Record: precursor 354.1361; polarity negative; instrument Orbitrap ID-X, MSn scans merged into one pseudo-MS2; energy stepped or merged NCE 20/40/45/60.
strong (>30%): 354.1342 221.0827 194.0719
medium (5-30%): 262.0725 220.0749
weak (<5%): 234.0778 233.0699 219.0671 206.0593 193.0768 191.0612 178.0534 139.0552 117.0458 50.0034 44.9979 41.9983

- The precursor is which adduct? [M-H]-
- Formula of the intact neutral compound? C21H17N5O
- Annotation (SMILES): O=C1Nc2cc3[nH]nc(-c4ccncc4)c3cc2CN1Cc1ccccc1
